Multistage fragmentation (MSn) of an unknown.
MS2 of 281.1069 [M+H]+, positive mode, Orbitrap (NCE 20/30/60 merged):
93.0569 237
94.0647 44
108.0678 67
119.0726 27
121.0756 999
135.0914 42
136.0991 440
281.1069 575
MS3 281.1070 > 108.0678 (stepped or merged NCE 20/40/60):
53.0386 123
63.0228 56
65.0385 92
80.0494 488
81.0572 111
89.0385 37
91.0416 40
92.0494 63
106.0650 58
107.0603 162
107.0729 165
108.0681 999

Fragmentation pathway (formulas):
C12H17N4O2S+ -(C6H9N2O2S)-> C6H8N2+
FORMULA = C12H16N4O2S
SMILES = CCN(c1cccnc1C)S(=O)(=O)c1ccnn1C
